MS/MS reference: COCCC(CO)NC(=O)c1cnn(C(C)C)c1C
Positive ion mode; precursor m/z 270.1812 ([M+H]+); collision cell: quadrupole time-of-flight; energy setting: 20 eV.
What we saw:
- {151.0872, 999}
- {270.1819, 852}
- {125.1077, 549}
- {120.1026, 398}
- {109.0400, 336}
- {196.1082, 206}
- {210.1232, 134}
- {83.0603, 118}
- {102.0918, 116}
- {228.1341, 79}
- {70.0651, 68}
- {146.0816, 49}
CCS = 167.5
